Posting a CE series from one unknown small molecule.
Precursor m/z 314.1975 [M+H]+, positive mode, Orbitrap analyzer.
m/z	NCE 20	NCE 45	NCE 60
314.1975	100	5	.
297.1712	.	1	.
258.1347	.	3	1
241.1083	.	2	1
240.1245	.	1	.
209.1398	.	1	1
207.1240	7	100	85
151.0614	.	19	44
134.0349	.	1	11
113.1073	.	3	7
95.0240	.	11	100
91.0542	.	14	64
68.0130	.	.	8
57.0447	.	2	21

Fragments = 207.1240 C10H15N4O+, 151.0614 C6H7N4O+, 134.0349 C6H4N3O+, 91.0542 C7H7+
Formula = C17H23N5O
Smiles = CCCCN(C)c1ncc(C(=O)NCc2ccccc2)c(N)n1
Name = 4-AMINO-N-BENZYL-2-[BUTYL(METHYL)AMINO]PYRIMIDINE-5-CARBOXAMIDE
